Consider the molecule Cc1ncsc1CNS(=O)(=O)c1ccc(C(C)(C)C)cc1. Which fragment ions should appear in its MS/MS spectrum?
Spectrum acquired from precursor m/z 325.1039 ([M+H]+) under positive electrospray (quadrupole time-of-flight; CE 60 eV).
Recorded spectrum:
- picco 67.0423: 49
- picco 68.0501: 54
- picco 70.9957: 71
- picco 72.0033: 99
- picco 73.0111: 123
- picco 85.0112: 61
- picco 86.0073: 91 [C3H4NS+]
- picco 91.0549: 148
- picco 95.0609: 86
- picco 99.0143: 288 [C4H5NS+]
- picco 100.0220: 868 [C4H6NS+]
- picco 105.0703: 159
- picco 112.0219: 289 [C5H6NS+]
- picco 113.0225: 320
- picco 127.0328: 999 [C5H7N2S+]
- picco 309.0732: 52 [C14H17N2O2S2+]
